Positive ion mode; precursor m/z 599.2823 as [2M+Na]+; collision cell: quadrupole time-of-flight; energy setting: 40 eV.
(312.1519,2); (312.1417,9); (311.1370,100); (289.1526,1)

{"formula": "C16H20N2O3", "fragments": "311.1370 C16H20N2NaO3+"}
